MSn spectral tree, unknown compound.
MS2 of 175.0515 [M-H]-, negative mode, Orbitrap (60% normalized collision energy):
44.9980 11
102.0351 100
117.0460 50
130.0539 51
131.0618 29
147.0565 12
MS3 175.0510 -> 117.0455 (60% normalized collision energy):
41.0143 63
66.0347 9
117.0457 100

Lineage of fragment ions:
C9H7N2O2- -(C2H2O2)-> C7H5N2-
Formula	C9H8N2O2
Smiles	n1(CC(=O)O)cnc2ccccc21
